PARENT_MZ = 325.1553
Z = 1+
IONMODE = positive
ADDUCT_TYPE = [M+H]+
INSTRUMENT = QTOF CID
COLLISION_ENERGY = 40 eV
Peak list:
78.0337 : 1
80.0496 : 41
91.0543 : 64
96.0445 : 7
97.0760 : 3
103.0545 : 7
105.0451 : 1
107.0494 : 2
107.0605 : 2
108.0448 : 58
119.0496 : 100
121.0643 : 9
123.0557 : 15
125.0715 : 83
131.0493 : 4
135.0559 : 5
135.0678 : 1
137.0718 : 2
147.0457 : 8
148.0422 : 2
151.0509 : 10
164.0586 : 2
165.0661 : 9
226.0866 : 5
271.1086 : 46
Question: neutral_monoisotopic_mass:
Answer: 324.1474
Question: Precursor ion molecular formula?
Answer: C19H21N2O3+
Question: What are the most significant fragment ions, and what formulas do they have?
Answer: 271.1086 C15H15N2O3+, 151.0509 C7H7N2O2+, 125.0715 C6H9N2O+, 123.0557 C6H7N2O+, 119.0496 C8H7O+, 108.0448 C6H6NO+, 91.0543 C7H7+, 80.0496 C5H6N+
Question: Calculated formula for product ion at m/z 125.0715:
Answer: C6H9N2O+
Question: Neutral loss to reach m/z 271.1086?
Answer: C4H6
Question: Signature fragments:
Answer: 91.0543 = benzyl/tropylium
Question: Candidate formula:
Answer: C19H20N2O3
Question: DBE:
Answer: 11
Question: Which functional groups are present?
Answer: amide; benzene ring; pyridine
Question: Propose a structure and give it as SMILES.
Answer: c1cccc2c1CC(C(=O)NCc1ccnc(OCC3CC3)c1)O2
